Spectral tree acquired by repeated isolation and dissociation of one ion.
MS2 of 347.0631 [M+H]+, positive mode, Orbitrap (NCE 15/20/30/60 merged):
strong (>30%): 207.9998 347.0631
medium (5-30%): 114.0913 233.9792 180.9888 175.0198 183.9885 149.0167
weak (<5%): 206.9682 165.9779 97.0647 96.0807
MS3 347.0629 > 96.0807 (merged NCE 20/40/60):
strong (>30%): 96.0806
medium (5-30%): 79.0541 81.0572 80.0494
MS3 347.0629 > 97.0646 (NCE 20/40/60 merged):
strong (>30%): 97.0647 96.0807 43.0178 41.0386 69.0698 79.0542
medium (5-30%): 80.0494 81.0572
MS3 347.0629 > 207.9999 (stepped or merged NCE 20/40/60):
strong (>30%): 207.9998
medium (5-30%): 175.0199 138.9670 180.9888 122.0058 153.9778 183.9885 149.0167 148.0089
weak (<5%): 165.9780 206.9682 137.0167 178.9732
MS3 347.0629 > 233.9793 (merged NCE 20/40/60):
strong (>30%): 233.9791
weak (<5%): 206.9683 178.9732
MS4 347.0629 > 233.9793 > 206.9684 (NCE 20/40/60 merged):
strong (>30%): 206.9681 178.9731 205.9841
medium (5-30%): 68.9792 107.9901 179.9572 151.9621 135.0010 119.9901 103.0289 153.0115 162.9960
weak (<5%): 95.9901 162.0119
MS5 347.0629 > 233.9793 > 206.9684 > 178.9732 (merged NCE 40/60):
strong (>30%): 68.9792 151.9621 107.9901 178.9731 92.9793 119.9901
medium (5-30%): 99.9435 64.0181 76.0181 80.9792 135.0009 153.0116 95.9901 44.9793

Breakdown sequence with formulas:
C15H15N4O2S2+ -(C9H5N3O2S2)-> C6H10N+
C15H15N4O2S2+ -(C9H6N4OS2)-> C6H9O+
C15H15N4O2S2+ -(C7H9NO2)-> C8H6N3S2+
C15H15N4O2S2+ -(C6H11NO)-> C9H4N3OS2+ -(CHN)-> C8H3N2OS2+ -(CO)-> C7H3N2S2+
Q: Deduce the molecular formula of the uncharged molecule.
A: C15H14N4O2S2
Q: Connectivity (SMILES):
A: C=CC1OCCC1NC(=O)Nc1nc2ccc3scnc3c2s1
